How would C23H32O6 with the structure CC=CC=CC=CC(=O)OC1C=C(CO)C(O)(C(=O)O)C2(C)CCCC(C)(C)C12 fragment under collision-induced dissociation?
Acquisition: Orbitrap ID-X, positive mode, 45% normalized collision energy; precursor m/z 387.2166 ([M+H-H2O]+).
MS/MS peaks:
intense (30-100%):
163.039
moderate (5-30%):
187.149	189.164
faint (0-5%):
119.085	145.101	387.218
